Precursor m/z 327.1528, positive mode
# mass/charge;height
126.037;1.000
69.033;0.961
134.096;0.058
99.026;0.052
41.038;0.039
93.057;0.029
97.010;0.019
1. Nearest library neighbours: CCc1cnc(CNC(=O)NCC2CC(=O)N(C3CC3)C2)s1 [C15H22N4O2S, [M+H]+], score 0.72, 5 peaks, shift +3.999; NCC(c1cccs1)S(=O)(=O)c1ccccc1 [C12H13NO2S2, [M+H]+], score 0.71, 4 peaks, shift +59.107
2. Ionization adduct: [M+H]+
3. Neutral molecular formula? C19H22N2OS
4. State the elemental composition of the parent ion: C19H23N2OS+
5. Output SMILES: O=C(NCC(c1ccsc1)N1CCc2ccccc2C1)C1CC1
6. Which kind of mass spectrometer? Orbitrap ID-X
7. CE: NCE 60%
